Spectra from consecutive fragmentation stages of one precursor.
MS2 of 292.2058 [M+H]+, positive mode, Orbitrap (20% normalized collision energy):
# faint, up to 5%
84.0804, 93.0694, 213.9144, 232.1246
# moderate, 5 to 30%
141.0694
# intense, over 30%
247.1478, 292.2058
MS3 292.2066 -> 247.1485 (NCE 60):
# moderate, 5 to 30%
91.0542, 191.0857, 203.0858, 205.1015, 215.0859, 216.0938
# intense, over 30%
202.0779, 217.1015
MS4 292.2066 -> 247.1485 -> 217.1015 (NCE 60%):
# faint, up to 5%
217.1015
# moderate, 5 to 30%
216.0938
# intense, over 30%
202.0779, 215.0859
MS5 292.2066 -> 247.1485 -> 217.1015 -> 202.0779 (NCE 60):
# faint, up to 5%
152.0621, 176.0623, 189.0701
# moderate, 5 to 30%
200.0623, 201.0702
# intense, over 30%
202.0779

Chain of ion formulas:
C21H26N+ -(C2H7N)-> C19H19+ -(C2H6)-> C17H13+ -(CH3)-> C16H10+
Question: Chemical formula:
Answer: C21H25N
Question: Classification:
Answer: Benzenoids / Anthracenes
Question: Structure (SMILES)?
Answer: CC1(C)c2ccccc2C(=CCCN(C)C)c2ccccc21
Question: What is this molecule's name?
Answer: Melitracen
